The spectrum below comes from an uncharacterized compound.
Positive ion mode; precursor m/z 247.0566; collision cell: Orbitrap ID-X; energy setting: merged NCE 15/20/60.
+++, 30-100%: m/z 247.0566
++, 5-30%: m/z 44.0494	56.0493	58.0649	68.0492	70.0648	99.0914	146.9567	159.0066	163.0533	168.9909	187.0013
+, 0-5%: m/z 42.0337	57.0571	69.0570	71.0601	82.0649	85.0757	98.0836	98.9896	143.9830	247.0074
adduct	[M+H]+
neutral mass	246.0497
precursor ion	C9H15N2O2S2+
fragments	163.0533 C5H11N2O2S+; 146.9567 C4H3O2S2+; 99.0914 C5H11N2+; 70.0648 C4H8N+; 68.0492 C4H6N+; 58.0649 C3H8N+; 56.0493 C3H6N+; 44.0494 C2H6N+
formula	C9H14N2O2S2
rdbe	4
smiles	O=S(=O)(c1cccs1)N1CCCNCC1
name	1-(THIOPHENE-2-SULFONYL)-1,4-DIAZEPANE
